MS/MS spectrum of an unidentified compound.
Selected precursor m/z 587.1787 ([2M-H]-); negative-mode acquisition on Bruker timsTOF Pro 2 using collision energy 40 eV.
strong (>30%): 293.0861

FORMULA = C13H12F2N4O2
GROUPS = amide; benzene ring; aryl fluoride
SMILES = O=C(NCc1n[nH]c(=O)[nH]1)C1CC1c1ccc(F)c(F)c1
NAME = 2-(3,4-difluorophenyl)-N-[(5-oxo-4,5-dihydro-1H-1,2,4-triazol-3-yl)methyl]cyclopropane-1-carboxamide
